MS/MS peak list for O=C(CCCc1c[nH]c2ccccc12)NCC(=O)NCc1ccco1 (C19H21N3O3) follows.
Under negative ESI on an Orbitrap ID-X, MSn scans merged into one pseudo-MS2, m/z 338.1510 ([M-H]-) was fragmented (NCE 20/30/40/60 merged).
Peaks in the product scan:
<peaks>
41.0031 [9] C2HO-
41.9983 [18] CNO-
49.0082 [11] C4H-
66.0348 [38] C4H4N-
67.0188 [33] C4H3O-
69.0345 [14] C4H5O-
73.0406 [79] C2H5N2O-
79.0188 [12] C5H3O-
94.0298 [10] C5H4NO-
96.0453 [74] C5H6NO-
110.0613 [9] C6H8NO-
128.0507 [15] C9H6N-
153.0668 [55] C7H9N2O2-
156.0819 [36] C11H10N-
166.0662 [33] C12H8N-
168.0818 [46] C12H10N-
184.0768 [37] C12H10NO-
338.1514 [100] C19H20N3O3-
</peaks>
